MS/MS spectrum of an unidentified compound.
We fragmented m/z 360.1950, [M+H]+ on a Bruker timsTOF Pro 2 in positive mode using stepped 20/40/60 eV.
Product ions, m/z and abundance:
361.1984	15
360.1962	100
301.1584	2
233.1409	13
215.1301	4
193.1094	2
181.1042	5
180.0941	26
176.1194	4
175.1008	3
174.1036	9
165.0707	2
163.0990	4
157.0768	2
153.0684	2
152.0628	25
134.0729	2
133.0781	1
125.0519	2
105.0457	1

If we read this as [M+H]+, the neutral should be 360.1950 - 1.0073 = 359.1877 Da.
Q: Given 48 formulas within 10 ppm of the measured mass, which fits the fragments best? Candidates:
C14H23F2N7O2 -1.1 ppm, 88%
C17H22FN7O +2.1 ppm, 88%
C15H27FN5O2P -2.6 ppm, 86%
C17H25N7S -4.2 ppm, 86%
Fragment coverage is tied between C17H22FN7O and C14H23F2N7O2; the assignment is C17H22FN7O (+2.1 ppm, RDBE 10).
Working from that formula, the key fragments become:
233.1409 C12H17N4O+, loss of C5H6FN3
180.0941 C9H11FN3+, loss of C8H12N4O
152.0628 C7H7FN3+, loss of C10H16N4O
Structural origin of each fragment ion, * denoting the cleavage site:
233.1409 *C1CCN(c2nc(C(=O)NC)nc(C)c2C)C1
180.0941 *CCC(C*)Nc1ncnc(C)c1F
Note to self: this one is n1cnc(C)c(F)c1NC1CCN(c2nc(C(=O)NC)nc(C)c2C)C1, C17H22FN7O.
Similar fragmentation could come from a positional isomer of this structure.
